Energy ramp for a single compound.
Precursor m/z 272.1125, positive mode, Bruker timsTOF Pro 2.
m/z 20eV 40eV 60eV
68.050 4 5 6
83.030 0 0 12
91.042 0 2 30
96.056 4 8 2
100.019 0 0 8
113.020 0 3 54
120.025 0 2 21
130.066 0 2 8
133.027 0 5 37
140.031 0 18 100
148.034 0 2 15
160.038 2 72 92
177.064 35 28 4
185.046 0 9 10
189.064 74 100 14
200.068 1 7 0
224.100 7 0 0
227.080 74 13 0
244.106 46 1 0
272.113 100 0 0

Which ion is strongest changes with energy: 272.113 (C11H13F3N5+) at the low end, 140.031 (C7H4F2N+) at the high end.
Adduct: [M+H]+
Fragments: 189.064 C8H8F3N2+, 185.046 C9H6F3N+, 177.064 C7H8F3N2+, 160.038 C7H5F3N+, 140.031 C7H4F2N+, 120.025 C7H3FN+
Formula: C11H12F3N5
Smiles: Cc1cc(C(F)(F)F)cnc1NCCc1c[nH]nn1
